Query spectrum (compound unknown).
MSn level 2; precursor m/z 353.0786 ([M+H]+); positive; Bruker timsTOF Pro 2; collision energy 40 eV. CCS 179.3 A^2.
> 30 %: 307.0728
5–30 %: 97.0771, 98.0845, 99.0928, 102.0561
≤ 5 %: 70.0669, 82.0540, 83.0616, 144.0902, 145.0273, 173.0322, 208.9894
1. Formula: C13H15F3N2O4S
2. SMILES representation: O=C(O)CN1CCN(S(=O)(=O)c2ccc(C(F)(F)F)cc2)CC1
3. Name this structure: 2-{4-[4-(trifluoromethyl)benzenesulfonyl]piperazin-1-yl}acetic acid
